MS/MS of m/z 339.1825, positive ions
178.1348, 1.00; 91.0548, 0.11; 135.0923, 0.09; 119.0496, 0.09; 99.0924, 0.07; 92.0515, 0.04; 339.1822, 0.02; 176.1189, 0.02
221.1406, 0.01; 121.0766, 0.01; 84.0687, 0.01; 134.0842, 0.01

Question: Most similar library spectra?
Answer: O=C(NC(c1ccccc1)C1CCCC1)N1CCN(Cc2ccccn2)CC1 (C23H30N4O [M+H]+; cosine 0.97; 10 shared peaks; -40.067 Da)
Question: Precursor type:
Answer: [M+H]+
Question: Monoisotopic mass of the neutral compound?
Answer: 338.1743
Question: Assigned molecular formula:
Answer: C19H22N4O2
Question: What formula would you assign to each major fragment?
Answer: 178.1348 C10H16N3+, 135.0923 C8H11N2+, 91.0548 C7H7+
Question: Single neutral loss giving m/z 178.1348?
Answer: C9H7NO2
Question: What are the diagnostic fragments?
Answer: 91.0548 = benzyl/tropylium
Question: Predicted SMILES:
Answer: O=C(NC1COc2ccccc21)N1CCN(Cc2ccccn2)CC1
Question: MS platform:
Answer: Bruker timsTOF Pro 2
Question: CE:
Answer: stepped 20/40/60 eV
Question: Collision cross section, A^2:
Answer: 170.6
